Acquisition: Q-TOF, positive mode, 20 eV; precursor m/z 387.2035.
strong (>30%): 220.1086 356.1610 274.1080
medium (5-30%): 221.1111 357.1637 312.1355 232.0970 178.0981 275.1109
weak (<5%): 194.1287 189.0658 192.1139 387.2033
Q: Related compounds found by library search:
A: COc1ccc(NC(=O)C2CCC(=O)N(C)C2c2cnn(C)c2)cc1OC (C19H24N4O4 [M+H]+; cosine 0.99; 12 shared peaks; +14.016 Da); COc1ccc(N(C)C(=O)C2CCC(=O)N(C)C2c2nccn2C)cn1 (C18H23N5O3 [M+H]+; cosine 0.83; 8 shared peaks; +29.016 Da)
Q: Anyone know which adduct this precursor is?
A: [M+H]+
Q: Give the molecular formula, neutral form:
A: C20H26N4O4
Q: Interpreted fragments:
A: 356.1610 C19H22N3O4+, 274.1080 C15H16NO4+, 220.1086 C11H14N3O2+
Q: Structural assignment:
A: CCOc1ccc(NC(=O)C2CCC(=O)N(C)C2c2cnn(C)c2)cc1OC
